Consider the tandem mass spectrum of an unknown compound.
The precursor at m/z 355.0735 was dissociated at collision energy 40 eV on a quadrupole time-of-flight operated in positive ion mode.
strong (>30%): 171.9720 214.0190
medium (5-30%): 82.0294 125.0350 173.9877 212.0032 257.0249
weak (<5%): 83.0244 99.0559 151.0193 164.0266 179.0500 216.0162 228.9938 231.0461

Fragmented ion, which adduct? [M+H]+. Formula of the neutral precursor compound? C15H16Cl2N4O2. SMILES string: o1nc(C)cc1NC(=O)NC1CCN(c2ccc(Cl)cc2Cl)C1. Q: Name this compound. 1-[1-(2,4-dichlorophenyl)pyrrolidin-3-yl]-3-(3-methyl-1,2-oxazol-5-yl)urea.
